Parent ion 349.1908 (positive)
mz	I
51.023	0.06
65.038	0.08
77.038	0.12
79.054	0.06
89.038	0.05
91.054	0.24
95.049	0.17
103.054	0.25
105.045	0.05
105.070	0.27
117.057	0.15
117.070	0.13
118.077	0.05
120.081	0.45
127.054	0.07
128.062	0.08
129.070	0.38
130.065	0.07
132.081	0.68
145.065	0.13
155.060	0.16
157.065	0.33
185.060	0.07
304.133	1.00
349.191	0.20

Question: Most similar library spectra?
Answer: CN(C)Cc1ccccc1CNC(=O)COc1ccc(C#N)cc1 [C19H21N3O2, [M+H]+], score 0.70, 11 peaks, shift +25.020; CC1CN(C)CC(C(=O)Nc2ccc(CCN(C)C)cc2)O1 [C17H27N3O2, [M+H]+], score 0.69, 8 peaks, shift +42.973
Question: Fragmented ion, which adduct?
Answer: [M+H]+
Question: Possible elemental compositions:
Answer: C22H24N2O2 (-0.7 ppm), C17H25ClN6 (+1.7 ppm), C17H24F4N2O (+3.0 ppm), C16H30Cl2N4 (-3.5 ppm); 20 CHNOPSFCl formulas within 5 ppm
Question: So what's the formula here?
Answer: C22H24N2O2
Question: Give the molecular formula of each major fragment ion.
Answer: 304.133 C20H18NO2+, 157.065 C11H9O+, 132.081 C9H10N+, 129.070 C10H9+, 120.081 C8H10N+
Question: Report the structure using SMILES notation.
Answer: CN(C)C(CNC(=O)COc1ccc2ccccc2c1)c1ccccc1
Question: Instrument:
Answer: Orbitrap ID-X, MSn scans merged into one pseudo-MS2
Question: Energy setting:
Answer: NCE 20/30/40/60 merged
